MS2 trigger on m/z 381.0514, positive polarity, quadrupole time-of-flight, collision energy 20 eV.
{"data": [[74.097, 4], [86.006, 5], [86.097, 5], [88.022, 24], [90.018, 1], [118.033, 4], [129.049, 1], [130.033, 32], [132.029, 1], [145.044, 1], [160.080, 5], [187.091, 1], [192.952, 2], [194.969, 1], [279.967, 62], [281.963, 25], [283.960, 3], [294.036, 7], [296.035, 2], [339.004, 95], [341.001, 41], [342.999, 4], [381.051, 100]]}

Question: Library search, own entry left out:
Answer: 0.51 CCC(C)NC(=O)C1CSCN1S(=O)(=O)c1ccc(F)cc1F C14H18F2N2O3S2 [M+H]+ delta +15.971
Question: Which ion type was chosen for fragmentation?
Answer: [M+H]+
Question: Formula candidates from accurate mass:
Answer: C23H12N2S2 (-0.2 ppm), C9H14Cl2N10OS (-2.3 ppm), C14H18ClFN2O3S2 (+2.6 ppm), C15H19ClFO4PS (+7.1 ppm); 202 CHNOPSFCl formulas within 10 ppm
Question: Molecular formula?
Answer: C14H18ClFN2O3S2
Question: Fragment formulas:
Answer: 339.004 C11H13ClFN2O3S2+; 279.967 C9H8ClFNO2S2+; 160.080 C7H14NOS+; 118.033 C4H8NOS+; 88.022 C3H6NS+; 86.097 C5H12N+; 86.006 C3H4NS+; 74.097 C4H12N+
Question: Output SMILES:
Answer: CC(C)N(C)C(=O)C1CSCN1S(=O)(=O)c1cc(F)ccc1Cl
